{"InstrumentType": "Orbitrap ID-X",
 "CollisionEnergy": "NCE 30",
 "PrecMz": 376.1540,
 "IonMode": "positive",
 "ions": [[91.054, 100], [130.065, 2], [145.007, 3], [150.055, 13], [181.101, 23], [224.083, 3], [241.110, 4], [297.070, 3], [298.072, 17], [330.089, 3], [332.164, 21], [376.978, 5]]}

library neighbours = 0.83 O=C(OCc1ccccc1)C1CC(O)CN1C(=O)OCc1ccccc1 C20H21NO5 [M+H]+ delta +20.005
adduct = [M+H-H2O]+
formula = C23H23NO5
fragments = 332.164 C22H22NO2+, 150.055 C8H8NO2+, 91.054 C7H7+
class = Organic acids and derivatives > Carboxylic acids and derivatives > Amino acids, peptides, and analogues
smiles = NC(C(=O)O)C(O)c1ccc(OCc2ccccc2)c(OCc2ccccc2)c1
